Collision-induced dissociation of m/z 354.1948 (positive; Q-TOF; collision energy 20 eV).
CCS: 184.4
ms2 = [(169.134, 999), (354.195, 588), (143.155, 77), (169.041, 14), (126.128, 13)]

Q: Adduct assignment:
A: [M+H]+
Q: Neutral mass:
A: 353.1870
Q: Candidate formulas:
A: C15H31NO6S (+0.9 ppm), C18H28ClN3O2 (+1.5 ppm), C14H26F3N5S (+4.0 ppm); 35 CHNOPSFCl formulas within 10 ppm
Q: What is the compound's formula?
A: C18H28ClN3O2
Q: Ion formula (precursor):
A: C18H29ClN3O2+
Q: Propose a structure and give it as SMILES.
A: CCOc1cc(Cl)ccc1CNC(=O)NCC1CCCCN(C)C1
